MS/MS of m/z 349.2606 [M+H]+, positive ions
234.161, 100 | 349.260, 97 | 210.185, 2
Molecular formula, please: C19H32N4O2
Fragment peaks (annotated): 234.161 C13H20N3O+
Groups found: tertiary amine; piperidine; morpholine
Enter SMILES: c1(=O)c(N2CCC(CCN3CC(C)OC(C)C3)CC2)nccn1CC
Instrument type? Bruker timsTOF Pro 2
CE: 20 eV
Collision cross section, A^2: 180.9
